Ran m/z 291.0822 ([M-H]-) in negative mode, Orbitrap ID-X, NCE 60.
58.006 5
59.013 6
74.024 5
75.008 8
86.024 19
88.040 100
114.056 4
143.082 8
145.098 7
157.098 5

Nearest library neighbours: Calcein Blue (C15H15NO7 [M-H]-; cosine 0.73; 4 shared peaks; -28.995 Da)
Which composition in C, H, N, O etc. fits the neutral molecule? C10H16N2O8
Major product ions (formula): 157.098 C7H13N2O2-; 145.098 C6H13N2O2-; 143.082 C6H11N2O2-; 88.040 C3H6NO2-; 86.024 C3H4NO2-; 74.024 C2H4NO2-; 59.013 C2H3O2-; 58.006 C2H2O2-
Classification: Organic acids and derivatives > Carboxylic acids and derivatives > Tetracarboxylic acids and derivatives
Natural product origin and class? Amino acids and Peptides; Small peptides
Structure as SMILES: O=C(O)CN(CCN(CC(=O)O)CC(=O)O)CC(=O)O
So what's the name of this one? EDTA
